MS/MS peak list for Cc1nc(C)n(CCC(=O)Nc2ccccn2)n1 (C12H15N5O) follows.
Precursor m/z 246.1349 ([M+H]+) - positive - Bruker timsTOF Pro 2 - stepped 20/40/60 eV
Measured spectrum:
78.034,41
95.061,37
98.072,17
107.061,11
121.040,3
131.061,36
149.071,100
152.082,4
